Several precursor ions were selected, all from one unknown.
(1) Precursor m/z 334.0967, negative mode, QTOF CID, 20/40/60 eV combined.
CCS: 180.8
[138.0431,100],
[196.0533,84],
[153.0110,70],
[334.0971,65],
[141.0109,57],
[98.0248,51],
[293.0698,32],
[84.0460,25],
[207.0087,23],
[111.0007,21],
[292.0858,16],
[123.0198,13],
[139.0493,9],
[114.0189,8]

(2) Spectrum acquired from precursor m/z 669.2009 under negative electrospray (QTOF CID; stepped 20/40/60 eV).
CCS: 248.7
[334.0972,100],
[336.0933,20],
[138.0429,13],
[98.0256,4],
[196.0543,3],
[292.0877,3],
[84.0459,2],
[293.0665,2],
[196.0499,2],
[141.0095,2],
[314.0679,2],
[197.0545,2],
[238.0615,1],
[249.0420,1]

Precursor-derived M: 335.1040 from 334.0967 as [M-H]-; 335.1041 from 669.2009 as [2M-H]-.
Question: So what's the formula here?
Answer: C16H18ClN3O3
Question: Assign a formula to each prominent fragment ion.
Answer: from the [2M-H]- precursor, 334.0972 C16H17ClN3O3-; 98.0256 C4H4NO2-
Question: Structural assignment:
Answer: Cc1noc(C)c1NC(=O)N1CCOC(c2ccccc2Cl)C1
